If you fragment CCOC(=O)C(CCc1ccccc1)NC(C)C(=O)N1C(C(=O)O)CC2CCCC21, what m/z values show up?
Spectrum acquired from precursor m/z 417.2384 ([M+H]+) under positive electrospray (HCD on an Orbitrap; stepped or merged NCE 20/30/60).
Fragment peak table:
strong (>30%): 117.0703 234.1492
medium (5-30%): 44.0496 56.0496 91.0545 102.0553 130.0865 134.0967 156.1020 160.1126
weak (<5%): 45.0337 73.0649 110.0968 119.0854 343.2023 417.2390
